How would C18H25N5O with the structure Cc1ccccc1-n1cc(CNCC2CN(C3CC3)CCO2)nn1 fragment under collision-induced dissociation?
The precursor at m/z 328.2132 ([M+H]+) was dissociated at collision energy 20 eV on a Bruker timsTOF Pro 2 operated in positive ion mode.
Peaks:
128.1072 18 C7H14NO+
138.0914 26 C8H12NO+
140.1075 38 C8H14NO+
144.0817 47
146.0967 100
175.1235 17
193.1338 17
328.2142 94 C18H26N5O+
Collision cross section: 172.9
